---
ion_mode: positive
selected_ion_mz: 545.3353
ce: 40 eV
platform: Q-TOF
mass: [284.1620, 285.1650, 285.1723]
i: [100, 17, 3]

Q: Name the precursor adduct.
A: [2M+Na]+
Q: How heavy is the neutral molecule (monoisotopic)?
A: 261.1729
Q: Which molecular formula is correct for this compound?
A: C16H23NO2
Q: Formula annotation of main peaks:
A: 284.1620 C16H23NNaO2+
